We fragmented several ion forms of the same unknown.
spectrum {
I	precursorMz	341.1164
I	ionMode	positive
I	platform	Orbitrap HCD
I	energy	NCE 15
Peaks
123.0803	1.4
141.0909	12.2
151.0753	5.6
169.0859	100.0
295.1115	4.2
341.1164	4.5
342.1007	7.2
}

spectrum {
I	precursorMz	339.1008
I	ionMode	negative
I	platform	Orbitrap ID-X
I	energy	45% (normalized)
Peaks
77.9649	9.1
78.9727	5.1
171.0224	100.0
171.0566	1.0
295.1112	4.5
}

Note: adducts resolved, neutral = 340.1091 from 341.1164 as [M+H]+; 340.1081 from 339.1008 as [M-H]-.
1. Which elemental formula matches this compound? C15H20N2O5S
2. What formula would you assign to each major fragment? from the [M-H]- precursor, 295.1112 C14H19N2O3S-, 78.9727 HNO2S-, 77.9649 NO2S-
3. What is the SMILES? CC1(C)CC(CCC(=O)Nc2ccc(S(N)(=O)=O)cc2)C(=O)O1
